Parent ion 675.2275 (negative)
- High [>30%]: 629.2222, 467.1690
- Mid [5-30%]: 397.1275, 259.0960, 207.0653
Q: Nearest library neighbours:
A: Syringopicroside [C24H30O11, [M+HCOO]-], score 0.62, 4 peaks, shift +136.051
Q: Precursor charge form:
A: [M+HCOO]-
Q: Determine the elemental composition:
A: C32H38O13
Q: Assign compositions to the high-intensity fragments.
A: 629.2222 C32H37O13-, 467.1690 C26H27O8-, 397.1275 C22H21O7-, 259.0960 C15H15O4-, 207.0653 C11H11O4-
Q: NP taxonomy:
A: Terpenoids > Monoterpenoids
Q: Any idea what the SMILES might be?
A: C1(OC2OC=C(C(=O)OCCc3ccc(O)cc3)C(CC(=O)OCCc3ccc(O)cc3)C2=CC)OC(CO)C(O)C(O)C1O
Q: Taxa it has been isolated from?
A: Fraxinus ornus, Fraxinus griffithii, Fraxinus formosana
Q: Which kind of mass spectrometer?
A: Orbitrap ID-X
Q: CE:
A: NCE 15%
